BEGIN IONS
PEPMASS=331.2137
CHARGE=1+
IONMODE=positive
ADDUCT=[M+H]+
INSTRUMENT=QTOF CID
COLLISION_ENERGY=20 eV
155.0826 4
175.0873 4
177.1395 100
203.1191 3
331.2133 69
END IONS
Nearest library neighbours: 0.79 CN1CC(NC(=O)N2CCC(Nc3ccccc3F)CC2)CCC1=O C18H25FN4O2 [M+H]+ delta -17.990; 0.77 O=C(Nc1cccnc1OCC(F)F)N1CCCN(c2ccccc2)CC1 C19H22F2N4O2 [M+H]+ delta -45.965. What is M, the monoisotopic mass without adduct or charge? 330.2056. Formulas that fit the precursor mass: C16H31N2O3P (-2.4 ppm), C18H26N4O2 (+2.6 ppm), C18H34OS2 (+4.0 ppm), C13H24F2N8 (-8.4 ppm); 20 CHNOPSFCl formulas within 10 ppm. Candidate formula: C18H26N4O2. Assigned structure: CC1(CNC(=O)N2CCCN(c3ccccc3)CC2)CCC(=O)N1. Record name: N-[(2-methyl-5-oxopyrrolidin-2-yl)methyl]-4-phenyl-1,4-diazepane-1-carboxamide.
